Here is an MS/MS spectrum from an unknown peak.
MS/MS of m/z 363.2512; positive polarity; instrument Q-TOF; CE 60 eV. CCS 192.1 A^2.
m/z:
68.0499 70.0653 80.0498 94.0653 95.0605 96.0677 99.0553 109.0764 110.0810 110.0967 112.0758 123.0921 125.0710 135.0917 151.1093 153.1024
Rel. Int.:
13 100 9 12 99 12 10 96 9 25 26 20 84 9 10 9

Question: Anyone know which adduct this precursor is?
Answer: [M+H]+
Question: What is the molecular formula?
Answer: C18H30N6O2
Question: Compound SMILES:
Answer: CN1CCOC(CNC(=O)NCC2CCN2C2CC2)C1c1cnn(C)c1
